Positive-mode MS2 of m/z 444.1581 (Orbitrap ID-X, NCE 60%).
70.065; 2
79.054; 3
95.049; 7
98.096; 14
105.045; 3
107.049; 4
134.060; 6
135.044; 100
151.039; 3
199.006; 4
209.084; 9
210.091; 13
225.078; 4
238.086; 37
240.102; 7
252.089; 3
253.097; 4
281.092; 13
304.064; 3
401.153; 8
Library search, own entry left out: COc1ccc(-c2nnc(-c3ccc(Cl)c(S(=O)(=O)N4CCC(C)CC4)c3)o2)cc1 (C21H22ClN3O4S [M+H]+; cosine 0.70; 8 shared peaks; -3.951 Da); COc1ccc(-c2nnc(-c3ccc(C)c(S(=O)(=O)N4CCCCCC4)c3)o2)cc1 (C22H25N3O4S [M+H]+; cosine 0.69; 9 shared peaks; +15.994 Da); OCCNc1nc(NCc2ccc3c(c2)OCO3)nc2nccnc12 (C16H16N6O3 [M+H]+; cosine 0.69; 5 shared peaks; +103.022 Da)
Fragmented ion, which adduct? [M+H]+
Give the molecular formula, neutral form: C22H25N3O5S
Main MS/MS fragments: 281.092 C16H13N2O3+; 253.097 C15H13N2O2+; 107.049 C7H7O+; 98.096 C6H12N+; 95.049 C6H7O+
Identify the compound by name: 1-{2-METHOXY-5-[5-(2-METHOXYPHENYL)-1,3,4-OXADIAZOL-2-YL]BENZENESULFONYL}AZEPANE
Suggested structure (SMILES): COc1ccccc1-c1nnc(-c2ccc(OC)c(S(=O)(=O)N3CCCCCC3)c2)o1
